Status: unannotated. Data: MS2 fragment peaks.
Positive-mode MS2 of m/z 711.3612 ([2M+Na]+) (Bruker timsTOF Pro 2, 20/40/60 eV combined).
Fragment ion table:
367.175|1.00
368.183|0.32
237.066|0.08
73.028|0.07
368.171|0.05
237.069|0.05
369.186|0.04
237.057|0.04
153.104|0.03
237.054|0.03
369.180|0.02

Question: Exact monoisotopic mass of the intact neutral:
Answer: 344.1848
Question: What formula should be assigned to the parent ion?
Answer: C36H48N8NaO6+
Question: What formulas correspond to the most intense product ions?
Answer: 367.175 C18H24N4NaO3+
Question: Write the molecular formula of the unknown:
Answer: C18H24N4O3
Question: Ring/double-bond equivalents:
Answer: 9
Question: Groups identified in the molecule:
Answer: tertiary amine, urea, benzene ring, morpholine
Question: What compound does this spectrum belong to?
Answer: 1-[2-(morpholin-4-yl)ethyl]-3-[2-(2-phenyl-1,3-oxazol-4-yl)ethyl]urea
Question: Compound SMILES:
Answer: O=C(NCCc1coc(-c2ccccc2)n1)NCCN1CCOCC1
